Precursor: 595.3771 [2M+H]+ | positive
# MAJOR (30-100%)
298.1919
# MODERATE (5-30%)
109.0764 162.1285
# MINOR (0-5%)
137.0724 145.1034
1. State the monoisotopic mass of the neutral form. 297.1841
2. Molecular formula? C18H23N3O
3. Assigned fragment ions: 298.1919 C18H24N3O+; 162.1285 C11H16N+; 109.0764 C6H9N2+
4. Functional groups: amide, benzene ring, pyrrolidine, pyrazole
5. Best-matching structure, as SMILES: C1CC(c2ccccc2C)CN1C(=O)Cc1c(C)n[nH]c1C
6. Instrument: Bruker timsTOF Pro 2
7. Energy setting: stepped 20/40/60 eV
8. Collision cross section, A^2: 264.6
